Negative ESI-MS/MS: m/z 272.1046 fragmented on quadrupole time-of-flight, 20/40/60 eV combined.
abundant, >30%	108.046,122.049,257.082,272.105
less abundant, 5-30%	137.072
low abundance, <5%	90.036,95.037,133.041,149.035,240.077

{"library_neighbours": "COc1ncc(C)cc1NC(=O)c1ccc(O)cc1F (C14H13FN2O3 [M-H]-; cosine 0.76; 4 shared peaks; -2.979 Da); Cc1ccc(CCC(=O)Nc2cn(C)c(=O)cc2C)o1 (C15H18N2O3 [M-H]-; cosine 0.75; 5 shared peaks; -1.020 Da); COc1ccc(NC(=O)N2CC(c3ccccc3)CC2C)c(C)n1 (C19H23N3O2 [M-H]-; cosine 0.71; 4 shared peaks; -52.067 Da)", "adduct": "[M-H]-", "formula": "C14H15N3O3", "fragments": "257.082 C13H11N3O3-, 240.077 C13H10N3O2-, 149.035 C7H5N2O2-, 137.072 C7H9N2O-, 122.049 C6H6N2O-, 108.046 C6H6NO-", "smiles": "COc1ccc(C)nc1NC(=O)c1ccc(C)[nH]c1=O", "name": "N-(3-methoxy-6-methylpyridin-2-yl)-6-methyl-2-oxo-1,2-dihydropyridine-3-carboxamide"}
